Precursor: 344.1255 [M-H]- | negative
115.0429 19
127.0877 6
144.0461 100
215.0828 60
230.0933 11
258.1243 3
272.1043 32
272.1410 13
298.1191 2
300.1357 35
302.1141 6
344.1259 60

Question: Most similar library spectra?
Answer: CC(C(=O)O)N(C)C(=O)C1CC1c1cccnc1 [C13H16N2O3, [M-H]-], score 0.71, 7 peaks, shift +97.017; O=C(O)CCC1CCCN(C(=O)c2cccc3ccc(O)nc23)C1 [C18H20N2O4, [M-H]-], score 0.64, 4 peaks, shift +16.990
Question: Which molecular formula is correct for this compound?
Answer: C17H19N3O5
Question: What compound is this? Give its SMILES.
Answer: N(CCNC(C)=O)(C(=O)c1ccc(-c2cnco2)cc1)C(C)C(=O)O
Question: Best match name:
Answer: 2-[N-(2-acetamidoethyl)-1-[4-(1,3-oxazol-5-yl)phenyl]formamido]propanoic acid
Question: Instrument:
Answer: Bruker timsTOF Pro 2
Question: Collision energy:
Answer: 20/40/60 eV combined
Question: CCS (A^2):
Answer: 186.1
